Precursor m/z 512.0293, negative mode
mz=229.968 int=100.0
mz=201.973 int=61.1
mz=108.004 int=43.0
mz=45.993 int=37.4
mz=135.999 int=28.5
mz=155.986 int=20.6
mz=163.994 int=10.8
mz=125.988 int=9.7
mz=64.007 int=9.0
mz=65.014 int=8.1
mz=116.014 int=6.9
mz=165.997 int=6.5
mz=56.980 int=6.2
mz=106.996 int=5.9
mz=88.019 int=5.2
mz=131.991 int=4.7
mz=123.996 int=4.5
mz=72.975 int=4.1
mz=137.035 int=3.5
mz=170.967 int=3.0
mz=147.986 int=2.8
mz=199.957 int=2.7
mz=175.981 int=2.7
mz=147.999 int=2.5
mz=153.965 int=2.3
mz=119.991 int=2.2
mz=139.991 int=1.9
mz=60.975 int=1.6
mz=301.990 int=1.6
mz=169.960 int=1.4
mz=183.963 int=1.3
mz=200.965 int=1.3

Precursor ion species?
[M-H]-
What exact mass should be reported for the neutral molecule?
513.0373
What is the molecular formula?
C21H15ClF3N3O5S
Peak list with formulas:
165.997 C7H4NO2S-, 155.986 C6H3ClNO2-, 45.993 NO2-
What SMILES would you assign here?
CCOC(=O)c1c(Nc2ccccc2C(F)(F)F)sc(C(=O)c2ccc(Cl)c([N+](=O)[O-])c2)c1N
MS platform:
Orbitrap ID-X, MSn scans merged into one pseudo-MS2
Which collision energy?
NCE 15/20/40/60 merged
